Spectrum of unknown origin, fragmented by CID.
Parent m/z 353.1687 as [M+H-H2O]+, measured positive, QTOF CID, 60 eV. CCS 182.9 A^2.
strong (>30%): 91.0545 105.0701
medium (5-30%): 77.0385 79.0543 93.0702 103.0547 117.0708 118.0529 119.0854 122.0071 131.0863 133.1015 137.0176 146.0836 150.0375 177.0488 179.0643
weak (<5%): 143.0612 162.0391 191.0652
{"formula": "C21H26N2O2S", "smiles": "c12sc(NC(=O)CC34CC5CC(CC(O)(C5)C3)C4)c(C#N)c1CCCC2"}
